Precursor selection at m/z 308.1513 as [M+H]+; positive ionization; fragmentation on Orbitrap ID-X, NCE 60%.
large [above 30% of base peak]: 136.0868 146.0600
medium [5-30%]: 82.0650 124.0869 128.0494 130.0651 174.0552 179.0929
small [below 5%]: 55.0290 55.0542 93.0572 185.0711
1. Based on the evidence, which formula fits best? C17H17N5O
2. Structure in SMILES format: O=C(NCc1nnc2n1CCCC2)c1ccc2ccccc2n1
